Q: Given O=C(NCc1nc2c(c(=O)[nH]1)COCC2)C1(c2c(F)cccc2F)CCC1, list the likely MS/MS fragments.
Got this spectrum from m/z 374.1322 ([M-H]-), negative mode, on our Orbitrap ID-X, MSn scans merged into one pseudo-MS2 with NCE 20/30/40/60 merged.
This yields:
m/z 160.0516 <22> [C8H6N3O-]; 162.0361 <35> [C9H5FNO-]; 278.0735 <18> [C16H9FN3O-]; 296.0838 <100> [C16H11FN3O2-]; 324.1149 <56> [C18H15FN3O2-]; 326.0942 <67> [C17H13FN3O3-]; 354.1255 <82> [C19H17FN3O3-]; 374.1317 <19> [C19H18F2N3O3-].
